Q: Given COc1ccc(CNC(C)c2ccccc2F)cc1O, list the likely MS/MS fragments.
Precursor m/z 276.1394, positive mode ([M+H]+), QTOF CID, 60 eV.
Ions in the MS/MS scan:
peaks <- data.frame(mz = c(77.0390, 94.0417, 103.0548, 122.0367, 137.0604),
  h = c(0.09, 1.00, 0.07, 0.72, 0.43))
Collision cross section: 165.2
